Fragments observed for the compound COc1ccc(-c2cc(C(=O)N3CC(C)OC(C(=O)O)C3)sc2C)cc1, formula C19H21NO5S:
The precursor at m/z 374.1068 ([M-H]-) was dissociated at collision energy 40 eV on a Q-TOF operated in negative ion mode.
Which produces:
187.0227 209
188.0302 999
203.0540 916
